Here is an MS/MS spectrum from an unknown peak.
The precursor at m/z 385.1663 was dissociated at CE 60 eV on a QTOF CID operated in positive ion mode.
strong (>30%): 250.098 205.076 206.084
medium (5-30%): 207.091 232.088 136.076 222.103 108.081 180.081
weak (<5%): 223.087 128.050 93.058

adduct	[M+H]+
neutral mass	384.1586
precursor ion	C23H21N4O2+
formula	C23H20N4O2
groups	amide, benzene ring, pyridine
smiles	Cc1cc(C)c(CNC(=O)c2cc(-c3ccncc3)nc3ccccc23)c(=O)[nH]1
